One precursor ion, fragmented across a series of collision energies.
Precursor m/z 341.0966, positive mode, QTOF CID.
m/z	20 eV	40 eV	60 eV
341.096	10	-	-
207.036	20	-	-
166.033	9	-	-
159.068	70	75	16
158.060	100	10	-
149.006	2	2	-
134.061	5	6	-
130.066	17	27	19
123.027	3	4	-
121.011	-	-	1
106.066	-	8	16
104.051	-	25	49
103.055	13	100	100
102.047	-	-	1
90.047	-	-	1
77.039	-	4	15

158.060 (C10H8NO+) rules the low-energy spectrum, and 103.055 (C8H7+) rules the high-energy one.
- Which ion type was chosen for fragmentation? [M+H]+
- Determine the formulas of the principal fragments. 207.036 C10H9NO2S+, 159.068 C10H9NO+, 158.060 C10H8NO+, 130.066 C9H8N+, 106.066 C7H8N+, 104.051 C7H6N+, 103.055 C8H7+, 77.039 C6H5+
- Assigned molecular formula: C18H16N2O3S
- Give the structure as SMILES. NC(=O)c1ccc(CS(=O)Cc2coc(-c3ccccc3)n2)cc1
